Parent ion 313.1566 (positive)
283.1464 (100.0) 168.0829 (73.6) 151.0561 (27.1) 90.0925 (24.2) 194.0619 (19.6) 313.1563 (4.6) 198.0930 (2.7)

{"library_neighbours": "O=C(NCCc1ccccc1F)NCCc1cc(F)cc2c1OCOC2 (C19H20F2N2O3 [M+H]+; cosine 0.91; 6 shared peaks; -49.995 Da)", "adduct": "[M+H]+", "candidate_formulas": "C15H21FN2O4 (+2.5 ppm), C10H22ClFN6O2 (+5.3 ppm), C23H20O (-6.7 ppm); 36 CHNOPSFCl formulas within 10 ppm", "formula": "C15H21FN2O4", "precursor_ion": "C15H22FN2O4+", "fragments": "283.1464 C14H20FN2O3+; 194.0619 C10H9FNO2+; 168.0829 C9H11FNO+; 151.0561 C9H8FO+; 90.0925 C4H12NO+", "smiles": "CC(CO)CNC(=O)NCCc1cc(F)cc2c1OCOC2", "instrument": "Bruker timsTOF Pro 2", "collision_energy": "20 eV", "ccs": "166.3"}
